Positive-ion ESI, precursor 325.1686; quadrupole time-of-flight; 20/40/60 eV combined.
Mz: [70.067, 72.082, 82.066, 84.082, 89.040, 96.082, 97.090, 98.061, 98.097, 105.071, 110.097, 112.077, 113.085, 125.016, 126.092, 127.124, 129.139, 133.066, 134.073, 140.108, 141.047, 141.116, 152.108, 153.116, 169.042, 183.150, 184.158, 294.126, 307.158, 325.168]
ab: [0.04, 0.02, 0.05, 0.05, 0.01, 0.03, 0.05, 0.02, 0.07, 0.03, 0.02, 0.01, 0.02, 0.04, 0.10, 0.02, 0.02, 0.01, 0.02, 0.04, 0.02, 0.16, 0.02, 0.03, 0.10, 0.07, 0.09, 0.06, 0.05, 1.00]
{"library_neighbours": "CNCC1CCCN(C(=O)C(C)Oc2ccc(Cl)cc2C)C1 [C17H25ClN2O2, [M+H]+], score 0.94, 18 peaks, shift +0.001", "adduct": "[M+H]+", "formula": "C17H25ClN2O2", "fragments": "169.042 C9H10ClO+; 141.116 C8H15NO+; 126.092 C7H12NO+", "name": "2-(2-chloro-5-methylphenoxy)-1-{3-[(methylamino)methyl]piperidin-1-yl}propan-1-one", "smiles": "CNCC1CCCN(C(=O)C(C)Oc2cc(C)ccc2Cl)C1"}
